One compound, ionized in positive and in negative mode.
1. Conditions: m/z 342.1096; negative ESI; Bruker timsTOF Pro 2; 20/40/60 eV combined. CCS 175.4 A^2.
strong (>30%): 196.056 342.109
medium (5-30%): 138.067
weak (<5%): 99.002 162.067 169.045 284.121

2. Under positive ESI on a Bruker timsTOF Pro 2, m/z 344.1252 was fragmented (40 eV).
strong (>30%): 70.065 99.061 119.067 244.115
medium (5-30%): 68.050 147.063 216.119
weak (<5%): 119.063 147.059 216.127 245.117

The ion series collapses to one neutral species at 343.1169 from 342.1096 as [M-H]-; 343.1179 from 344.1252 as [M+H]+.
Which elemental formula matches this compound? C15H19F2N3O2S
What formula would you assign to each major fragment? from the [M+H]+ precursor, 216.119 C11H16F2NO+, 119.067 C6H9F2+, 99.061 C6H8F+, 70.065 C4H8N+, 68.050 C4H6N+
SMILES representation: O=C(Nc1nccs1)C1CCCN1C(=O)C1CCC(F)(F)CC1
